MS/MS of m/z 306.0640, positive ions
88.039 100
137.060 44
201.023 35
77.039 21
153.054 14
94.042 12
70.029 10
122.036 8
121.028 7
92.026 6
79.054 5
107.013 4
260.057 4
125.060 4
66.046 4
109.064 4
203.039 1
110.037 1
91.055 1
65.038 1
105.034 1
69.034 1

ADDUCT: [M+H]+
NEUTRAL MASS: 305.0569
FORMULA: C11H15NO7S
SMILES: COc1ccc(S(=O)(=O)NC(CO)C(=O)O)cc1OC
NAME: 2-(3,4-dimethoxybenzenesulfonamido)-3-hydroxypropanoic acid
INSTRUMENT: Bruker timsTOF Pro 2
COLLISION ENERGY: 20/40/60 eV combined
CCS: 172.4
